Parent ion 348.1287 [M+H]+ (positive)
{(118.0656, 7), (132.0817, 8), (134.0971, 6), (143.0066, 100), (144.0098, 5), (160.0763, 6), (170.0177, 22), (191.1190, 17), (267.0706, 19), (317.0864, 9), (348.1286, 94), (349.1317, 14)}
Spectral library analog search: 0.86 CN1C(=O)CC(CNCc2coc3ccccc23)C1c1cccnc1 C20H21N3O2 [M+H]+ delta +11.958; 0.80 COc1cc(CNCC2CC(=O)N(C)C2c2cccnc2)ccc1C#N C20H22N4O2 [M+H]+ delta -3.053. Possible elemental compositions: C15H25NO4S2 (-3.1 ppm), C15H22FNO5S (+3.3 ppm), C12H27Cl2N3O2S (+3.8 ppm), C18H19ClFN3O (+3.9 ppm); 70 CHNOPSFCl formulas within 10 ppm. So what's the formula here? C18H19ClFN3O. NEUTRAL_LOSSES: CH5N (methylamine) to 317.0864. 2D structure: CN1C(=O)CC(CNCc2ccc(Cl)c(F)c2)C1c1cccnc1. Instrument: Bruker timsTOF Pro 2. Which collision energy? 20/40/60 eV combined.
